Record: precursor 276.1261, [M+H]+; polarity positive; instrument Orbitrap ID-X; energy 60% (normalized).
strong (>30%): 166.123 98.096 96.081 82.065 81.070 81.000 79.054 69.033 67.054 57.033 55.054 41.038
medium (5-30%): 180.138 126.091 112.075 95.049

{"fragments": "166.123 C10H16NO+; 98.096 C6H12N+; 96.081 C6H10N+; 82.065 C5H8N+; 81.070 C6H9+; 79.054 C6H7+; 57.033 C3H5O+; 55.054 C4H7+", "formula": "C12H21NO4S", "smiles": "CC1(C(=O)N2CCC(CS(C)(=O)=O)CC2)COC1"}
